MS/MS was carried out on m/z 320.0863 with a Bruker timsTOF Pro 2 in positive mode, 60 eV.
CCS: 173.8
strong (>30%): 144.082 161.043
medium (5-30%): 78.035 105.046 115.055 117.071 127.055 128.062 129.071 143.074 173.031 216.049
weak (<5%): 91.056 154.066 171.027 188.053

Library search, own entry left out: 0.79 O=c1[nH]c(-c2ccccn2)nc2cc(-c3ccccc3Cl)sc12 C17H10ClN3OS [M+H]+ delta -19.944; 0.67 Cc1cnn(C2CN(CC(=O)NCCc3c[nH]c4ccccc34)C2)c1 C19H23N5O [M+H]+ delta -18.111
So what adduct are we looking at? [M+H]+
Which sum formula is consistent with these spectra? C18H13N3OS
Major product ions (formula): 91.056 C7H7+, 78.035 C5H4N+
Assigned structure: Cc1ccc(-c2cc3[nH]c(-c4ccccn4)nc(=O)c3s2)cc1
